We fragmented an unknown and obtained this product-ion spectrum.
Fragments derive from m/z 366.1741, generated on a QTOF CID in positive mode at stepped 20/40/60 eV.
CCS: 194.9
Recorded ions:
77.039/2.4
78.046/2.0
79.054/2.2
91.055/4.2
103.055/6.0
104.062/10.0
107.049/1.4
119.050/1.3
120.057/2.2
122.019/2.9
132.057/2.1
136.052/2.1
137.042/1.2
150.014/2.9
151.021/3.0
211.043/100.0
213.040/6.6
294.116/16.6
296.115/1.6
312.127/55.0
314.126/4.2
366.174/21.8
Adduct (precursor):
[M+H]+
State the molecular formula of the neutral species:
C19H27NO4S
Elucidated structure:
C1CN(C(=O)c2ccc(CC)c(S(C)(=O)=O)c2)CCC1OCC1CC1
